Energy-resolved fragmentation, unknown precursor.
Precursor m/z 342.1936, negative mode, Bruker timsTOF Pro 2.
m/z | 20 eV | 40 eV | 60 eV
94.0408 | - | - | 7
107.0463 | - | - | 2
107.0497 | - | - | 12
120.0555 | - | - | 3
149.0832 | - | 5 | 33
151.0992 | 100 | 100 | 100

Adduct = [M-H]-
Fragments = 151.0992 C7H11N4-; 149.0832 C7H9N4-; 107.0497 C7H7O-
Formula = C18H25N5O2
Smiles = COc1ccc(C)cc1C(C)NC(=O)N1CCC(c2nnc[nH]2)CC1
Name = N-[1-(2-methoxy-5-methylphenyl)ethyl]-4-(4H-1,2,4-triazol-3-yl)piperidine-1-carboxamide
